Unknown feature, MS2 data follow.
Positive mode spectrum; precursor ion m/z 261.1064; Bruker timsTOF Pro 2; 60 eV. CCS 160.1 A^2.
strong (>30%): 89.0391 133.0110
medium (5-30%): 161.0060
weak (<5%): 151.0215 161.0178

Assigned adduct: [M+H]+. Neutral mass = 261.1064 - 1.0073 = 260.0991 Da.
Mass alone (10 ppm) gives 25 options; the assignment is C14H16N2OS, error +3.0 ppm, RDBE 8.
Here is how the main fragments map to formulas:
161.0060 C9H5OS+, loss of C5H12N2
133.0110 C8H5S+, loss of C6H12N2O
Candidate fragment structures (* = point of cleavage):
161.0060 *C(=O)c1ccc2sccc2c1
133.0110 *c1ccc2sccc2c1
Correct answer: C1CN(C(=O)c2ccc3sccc3c2)CCC1N with formula C14H16N2OS
